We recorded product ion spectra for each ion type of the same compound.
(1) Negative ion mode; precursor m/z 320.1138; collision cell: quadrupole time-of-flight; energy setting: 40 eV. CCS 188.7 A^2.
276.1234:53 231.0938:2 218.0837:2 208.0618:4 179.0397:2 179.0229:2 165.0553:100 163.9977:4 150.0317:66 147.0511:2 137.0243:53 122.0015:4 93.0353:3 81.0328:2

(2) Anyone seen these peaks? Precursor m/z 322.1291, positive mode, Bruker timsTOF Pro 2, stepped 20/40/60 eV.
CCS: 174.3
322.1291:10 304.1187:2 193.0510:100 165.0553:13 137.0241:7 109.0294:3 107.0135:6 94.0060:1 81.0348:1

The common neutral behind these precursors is 321.1211 from 320.1138 as [M-H]-, 321.1218 from 322.1291 as [M+H]+.
- what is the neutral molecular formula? C16H19NO6
- Top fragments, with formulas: from the [M-H]- precursor, 276.1234 C15H18NO4-, 165.0553 C9H9O3-, 150.0317 C8H6O3-, 137.0243 C7H5O3-, 122.0015 C6H2O3-
- SMILES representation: COc1cc(C(=O)N2CCCC(C(=O)O)C2)cc2c1OCCO2
